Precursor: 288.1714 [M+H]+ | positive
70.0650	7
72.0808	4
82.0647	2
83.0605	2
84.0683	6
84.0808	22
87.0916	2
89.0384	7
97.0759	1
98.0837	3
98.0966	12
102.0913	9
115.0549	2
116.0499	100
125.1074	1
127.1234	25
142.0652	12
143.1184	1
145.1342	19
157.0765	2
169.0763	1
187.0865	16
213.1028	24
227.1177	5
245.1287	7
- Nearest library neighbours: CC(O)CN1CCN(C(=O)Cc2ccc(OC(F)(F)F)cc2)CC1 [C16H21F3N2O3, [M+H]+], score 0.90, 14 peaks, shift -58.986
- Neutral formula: C16H21N3O2
- Double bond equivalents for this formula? 8
- Suggested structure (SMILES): CC(O)CN1CCN(C(=O)Cc2ccc(C#N)cc2)CC1
- MS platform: Bruker timsTOF Pro 2
- Collision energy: 40 eV
- Collision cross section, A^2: 172.4
